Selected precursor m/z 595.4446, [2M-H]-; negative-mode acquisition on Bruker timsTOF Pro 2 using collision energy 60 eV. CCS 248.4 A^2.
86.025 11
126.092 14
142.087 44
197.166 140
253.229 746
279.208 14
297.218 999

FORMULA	C16H30N2O3
PRECURSOR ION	C32H59N4O6-
FRAGMENTS	297.218 C16H29N2O3-, 253.229 C15H29N2O-, 197.166 C11H21N2O-
GROUPS	carboxylic acid, amide, tertiary amine
SMILES	CCC(C)N(CC(=O)O)CC(=O)NC1CCCC(C)C1C
NAME	2-[(butan-2-yl)({[(2,3-dimethylcyclohexyl)carbamoyl]methyl})amino]acetic acid
